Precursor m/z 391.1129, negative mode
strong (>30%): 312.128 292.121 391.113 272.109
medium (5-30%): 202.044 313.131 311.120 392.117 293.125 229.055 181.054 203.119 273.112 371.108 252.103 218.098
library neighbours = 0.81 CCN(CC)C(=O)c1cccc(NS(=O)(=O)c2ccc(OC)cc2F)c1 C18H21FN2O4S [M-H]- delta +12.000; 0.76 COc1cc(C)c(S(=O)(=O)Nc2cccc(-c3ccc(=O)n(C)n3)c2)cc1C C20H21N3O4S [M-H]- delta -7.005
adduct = [M-H]-
formula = C19H21FN2O4S
groups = amide, methoxy, aniline nitrogen, sulfonamide, benzene ring, piperidine, aryl fluoride
smiles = COc1ccc(S(=O)(=O)Nc2cccc(C(=O)N3CCCCC3)c2)c(F)c1
instrument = Bruker timsTOF Pro 2
collision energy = 40 eV
ccs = 191.1
